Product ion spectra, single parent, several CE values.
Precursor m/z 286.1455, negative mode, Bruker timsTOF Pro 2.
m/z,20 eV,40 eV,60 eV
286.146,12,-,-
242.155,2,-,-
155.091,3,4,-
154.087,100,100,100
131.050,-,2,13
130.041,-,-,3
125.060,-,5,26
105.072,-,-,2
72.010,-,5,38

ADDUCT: [M-H]-
FORMULA: C17H21NO3
SMILES: Cc1ccccc1CC(=O)N1CC2(CCCC2)C1C(=O)O
NAME: 2-[2-(2-methylphenyl)acetyl]-2-azaspiro[3.4]octane-1-carboxylic acid
